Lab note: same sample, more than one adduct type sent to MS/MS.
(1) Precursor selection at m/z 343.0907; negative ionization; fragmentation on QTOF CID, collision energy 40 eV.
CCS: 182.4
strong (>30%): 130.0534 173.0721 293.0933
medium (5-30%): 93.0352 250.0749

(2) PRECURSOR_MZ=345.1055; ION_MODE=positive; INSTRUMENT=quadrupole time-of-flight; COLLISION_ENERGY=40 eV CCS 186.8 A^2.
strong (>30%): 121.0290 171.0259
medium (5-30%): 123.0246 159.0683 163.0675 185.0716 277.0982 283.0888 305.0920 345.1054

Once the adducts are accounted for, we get 344.0980 from 343.0907 as [M-H]-, 344.0982 from 345.1055 as [M+H]+.
Q: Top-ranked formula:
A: C18H14F2N2O3
Q: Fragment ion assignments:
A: from the [M-H]- precursor, 293.0933 C17H13N2O3-; 250.0749 C15H10N2O2-; 173.0721 C10H9N2O-; 130.0534 C8H6N2-
Q: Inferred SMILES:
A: Cc1ncc(-c2ccc(NC(=O)c3ccccc3OC(F)F)cc2)o1
